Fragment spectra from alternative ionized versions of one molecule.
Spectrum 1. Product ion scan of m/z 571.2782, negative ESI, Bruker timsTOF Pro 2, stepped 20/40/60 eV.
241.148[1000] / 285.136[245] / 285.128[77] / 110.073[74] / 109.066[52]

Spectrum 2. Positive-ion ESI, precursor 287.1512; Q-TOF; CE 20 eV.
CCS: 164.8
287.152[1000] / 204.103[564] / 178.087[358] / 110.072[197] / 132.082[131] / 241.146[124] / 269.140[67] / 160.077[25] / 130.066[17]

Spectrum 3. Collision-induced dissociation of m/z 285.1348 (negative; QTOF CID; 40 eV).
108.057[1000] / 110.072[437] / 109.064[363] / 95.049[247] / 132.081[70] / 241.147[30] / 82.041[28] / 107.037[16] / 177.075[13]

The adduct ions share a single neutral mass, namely 286.1427 from 571.2782 as [2M-H]-; 286.1439 from 287.1512 as [M+H]+; 286.1421 from 285.1348 as [M-H]-.
{"formula": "C15H18N4O2", "fragments": "from the [2M-H]- precursor, 285.136 C15H17N4O2-; 241.148 C14H17N4-; 110.073 C5H8N3-; 109.066 C7H9O-", "smiles": "c1(C)n[nH]c(C(C)N2Cc3ccccc3C(C(=O)O)C2)n1"}
